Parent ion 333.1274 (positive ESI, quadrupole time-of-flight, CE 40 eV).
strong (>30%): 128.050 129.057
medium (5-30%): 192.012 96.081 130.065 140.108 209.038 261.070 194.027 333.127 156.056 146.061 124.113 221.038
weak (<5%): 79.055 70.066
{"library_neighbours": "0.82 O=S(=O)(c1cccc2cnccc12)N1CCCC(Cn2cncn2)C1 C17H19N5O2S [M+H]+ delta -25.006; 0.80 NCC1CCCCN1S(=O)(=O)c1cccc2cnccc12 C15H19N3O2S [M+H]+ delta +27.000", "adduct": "[M+H]+", "neutral_mass": "332.1195", "candidate_formulas": "C12H23F2O6P (+0.3 ppm), C17H20N2O3S (+2.0 ppm), C8H25N6O2PS2 (-5.1 ppm), C14H16N6O4 (-9.6 ppm); 73 CHNOPSFCl formulas within 10 ppm", "formula": "C17H20N2O3S", "fragments": "192.012 C9H6NO2S+; 130.065 C9H8N+; 129.057 C9H7N+; 128.050 C9H6N+; 96.081 C6H10N+", "diagnostic_ions": "70.066 = pyrrolinium (proline/pyrrolidine immonium)", "rdbe": "9", "smiles": "O=S(=O)(c1cccc2ccncc12)N1CCCC1C1CCCO1", "name": "8-{[2-(oxolan-2-yl)pyrrolidin-1-yl]sulfonyl}isoquinoline"}
